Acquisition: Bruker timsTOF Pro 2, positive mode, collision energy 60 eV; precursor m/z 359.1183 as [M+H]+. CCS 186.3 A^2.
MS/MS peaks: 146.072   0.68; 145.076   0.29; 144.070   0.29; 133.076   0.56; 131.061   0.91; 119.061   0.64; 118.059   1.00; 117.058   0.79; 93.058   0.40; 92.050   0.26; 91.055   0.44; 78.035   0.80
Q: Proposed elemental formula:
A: C17H18N4O3S
Q: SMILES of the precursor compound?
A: O=C1CC(NS(=O)(=O)c2cccnc2)C(c2cccnc2)N1C1CC1
